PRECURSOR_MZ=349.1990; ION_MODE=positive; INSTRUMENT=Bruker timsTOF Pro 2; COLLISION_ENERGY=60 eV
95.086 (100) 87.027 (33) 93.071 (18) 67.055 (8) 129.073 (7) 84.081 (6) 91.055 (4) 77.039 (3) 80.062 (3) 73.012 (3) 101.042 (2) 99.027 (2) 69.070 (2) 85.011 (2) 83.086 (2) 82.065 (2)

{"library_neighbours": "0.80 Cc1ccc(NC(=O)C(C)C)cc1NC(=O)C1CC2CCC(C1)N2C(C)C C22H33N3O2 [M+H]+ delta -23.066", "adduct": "[M+H]+", "candidate_formulas": "C16H29F5S (+2.0 ppm), C16H32N2O2S2 (+3.5 ppm), C10H26F2N6O5 (-4.5 ppm), C17H33O3PS (+8.4 ppm), C16H29FN2O3S (+9.9 ppm); 37 CHNOPSFCl formulas within 10 ppm", "formula": "C16H32N2O2S2", "precursor_ion": "C16H33N2O2S2+", "fragments": "129.073 C7H13S+, 95.086 C7H11+, 93.071 C7H9+, 91.055 C7H7+, 87.027 C4H7S+, 84.081 C5H10N+, 77.039 C6H5+, 67.055 C5H7+", "diagnostic_ions": "84.081 = tetrahydropyridinium (piperidine type)", "smiles": "CC(C)CS(=O)(=O)N1CCC(NC2CSC(C(C)C)C2)CC1", "name": "1-(2-methylpropanesulfonyl)-N-[5-(propan-2-yl)thiolan-3-yl]piperidin-4-amine"}
